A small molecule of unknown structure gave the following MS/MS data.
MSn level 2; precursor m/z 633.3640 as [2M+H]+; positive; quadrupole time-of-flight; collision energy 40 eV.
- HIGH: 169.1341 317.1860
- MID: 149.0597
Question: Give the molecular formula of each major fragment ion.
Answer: 317.1860 C18H25N2O3+; 169.1341 C9H17N2O+; 149.0597 C9H9O2+
Question: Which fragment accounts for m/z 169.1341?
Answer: C9H17N2O+
Question: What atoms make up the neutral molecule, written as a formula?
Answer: C18H24N2O3
Question: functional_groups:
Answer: amide, phenol, benzene ring, piperidine
Question: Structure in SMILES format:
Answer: CCc1ccc(O)c(C(=O)N2CCC(NC(=O)C3CC3)CC2)c1
Question: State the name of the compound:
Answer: N-[1-(5-ethyl-2-hydroxybenzoyl)piperidin-4-yl]cyclopropanecarboxamide
